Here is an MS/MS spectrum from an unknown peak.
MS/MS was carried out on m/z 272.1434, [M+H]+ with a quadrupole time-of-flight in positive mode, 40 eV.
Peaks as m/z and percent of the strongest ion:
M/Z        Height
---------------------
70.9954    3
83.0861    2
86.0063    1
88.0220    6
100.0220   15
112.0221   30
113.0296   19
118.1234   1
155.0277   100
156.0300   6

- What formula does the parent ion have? C12H22N3O2S+
- Give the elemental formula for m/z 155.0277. C6H7N2OS+
- What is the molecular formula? C12H21N3O2S
- Calculate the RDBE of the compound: 4
- Candidate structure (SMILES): Cc1ncc(CNC(=O)NC(CO)CC(C)C)s1
- Identify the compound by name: 3-(1-hydroxy-4-methylpentan-2-yl)-1-[(2-methyl-1,3-thiazol-5-yl)methyl]urea
